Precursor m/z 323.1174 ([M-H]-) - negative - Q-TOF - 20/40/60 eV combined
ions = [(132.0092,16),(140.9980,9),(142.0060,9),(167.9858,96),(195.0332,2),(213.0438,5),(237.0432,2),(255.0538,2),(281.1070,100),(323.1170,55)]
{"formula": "C16H21ClN2O3", "name": "N-[5-chloro-2-(cyclobutylmethoxy)phenyl]-2-(N-methylacetamido)acetamide", "smiles": "CC(=O)N(C)CC(=O)Nc1cc(Cl)ccc1OCC1CCC1"}
